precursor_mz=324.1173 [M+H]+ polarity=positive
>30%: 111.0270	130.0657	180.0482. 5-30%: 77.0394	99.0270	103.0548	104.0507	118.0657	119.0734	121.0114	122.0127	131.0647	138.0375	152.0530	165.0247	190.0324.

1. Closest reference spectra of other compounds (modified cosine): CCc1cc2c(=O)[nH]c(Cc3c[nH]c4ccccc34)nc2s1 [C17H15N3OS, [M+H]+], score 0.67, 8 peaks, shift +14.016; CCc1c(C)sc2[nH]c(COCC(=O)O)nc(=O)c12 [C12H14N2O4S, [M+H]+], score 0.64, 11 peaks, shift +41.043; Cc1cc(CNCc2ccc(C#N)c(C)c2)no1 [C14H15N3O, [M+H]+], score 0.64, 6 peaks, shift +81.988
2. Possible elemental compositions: C18H17N3OS (+2.4 ppm), C10H13F4N7O (-5.4 ppm), C14H23ClFNO2S (-6.8 ppm), C15H13N7O2 (-9.4 ppm); 54 CHNOPSFCl formulas within 10 ppm
3. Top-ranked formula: C18H17N3OS
4. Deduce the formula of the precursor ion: C18H18N3OS+
5. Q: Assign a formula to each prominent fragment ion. 190.0324 C10H8NOS+, 130.0657 C9H8N+, 118.0657 C8H8N+, 77.0394 C6H5+
6. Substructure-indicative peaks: 130.0657 = indolylmethyl (quinolinium), 77.0394 = phenyl
7. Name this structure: 5-ethyl-2-[(1H-indol-3-yl)methyl]-6-methyl-3H,4H-thieno[2,3-d]pyrimidin-4-one
8. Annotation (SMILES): CCc1c(C)sc2nc(Cc3c[nH]c4ccccc34)[nH]c(=O)c12
9. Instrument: Bruker timsTOF Pro 2
10. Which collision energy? 60 eV
11. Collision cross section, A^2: 177.9
